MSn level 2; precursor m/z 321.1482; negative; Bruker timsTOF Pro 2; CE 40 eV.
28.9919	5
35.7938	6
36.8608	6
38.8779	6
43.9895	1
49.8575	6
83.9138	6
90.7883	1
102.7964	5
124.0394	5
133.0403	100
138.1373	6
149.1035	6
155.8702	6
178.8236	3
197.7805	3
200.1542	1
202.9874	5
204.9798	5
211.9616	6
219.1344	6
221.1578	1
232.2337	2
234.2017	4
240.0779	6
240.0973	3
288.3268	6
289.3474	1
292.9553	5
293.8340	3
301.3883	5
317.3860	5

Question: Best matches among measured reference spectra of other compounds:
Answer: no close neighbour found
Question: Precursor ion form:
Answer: [M-H]-
Question: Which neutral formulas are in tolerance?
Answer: C16H31ClS2 (-0.3 ppm), C16H23ClN4O (-1.7 ppm), C17H18N6O (+3.9 ppm), C16H25F3OS (-7.3 ppm); 36 CHNOPSFCl formulas within 10 ppm
Question: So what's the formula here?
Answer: C17H18N6O
Question: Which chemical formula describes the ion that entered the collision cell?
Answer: C17H17N6O-
Question: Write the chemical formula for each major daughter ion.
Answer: 133.0403 C7H5N2O-
Question: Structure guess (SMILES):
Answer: Cc1nc(C(NC(=O)CCc2ccncn2)c2ccccc2)n[nH]1
